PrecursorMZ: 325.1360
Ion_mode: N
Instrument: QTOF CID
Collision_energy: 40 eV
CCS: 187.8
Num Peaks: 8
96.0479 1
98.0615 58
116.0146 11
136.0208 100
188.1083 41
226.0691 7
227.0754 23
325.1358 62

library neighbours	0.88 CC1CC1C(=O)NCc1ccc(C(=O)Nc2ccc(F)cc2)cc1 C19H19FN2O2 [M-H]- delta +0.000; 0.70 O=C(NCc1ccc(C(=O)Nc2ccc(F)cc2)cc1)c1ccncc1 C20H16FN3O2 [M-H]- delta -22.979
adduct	[M-H]-
neutral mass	326.1431
candidate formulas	C19H19FN2O2 (+0.7 ppm), C20H23O2P (-0.9 ppm), C10H22N4O8 (-1.5 ppm), C15H15FN8 (+8.9 ppm); 41 CHNOPSFCl formulas within 10 ppm
formula	C19H19FN2O2
fragments	227.0754 C14H10FNO-, 188.1083 C12H14NO-, 136.0208 C7H3FNO-, 116.0146 C7H2NO-, 98.0615 C5H8NO-
smiles	O=C(Nc1ccc(F)cc1)c1ccc(CN2CCCCC2=O)cc1
